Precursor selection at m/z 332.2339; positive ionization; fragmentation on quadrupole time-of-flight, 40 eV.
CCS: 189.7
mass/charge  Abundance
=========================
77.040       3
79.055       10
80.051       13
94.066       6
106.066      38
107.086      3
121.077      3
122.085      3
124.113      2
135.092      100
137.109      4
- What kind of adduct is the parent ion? [M+H]+
- What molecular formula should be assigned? C19H29N3O2
- Major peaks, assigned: 137.109 C8H13N2+, 135.092 C8H11N2+, 122.085 C7H10N2+, 121.077 C7H9N2+, 106.066 C7H8N+, 94.066 C6H8N+, 80.051 C5H6N+, 79.055 C6H7+
- Give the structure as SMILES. CCOC1CC(NC(=O)N(C)C(C)c2ccncc2)C12CCCC2
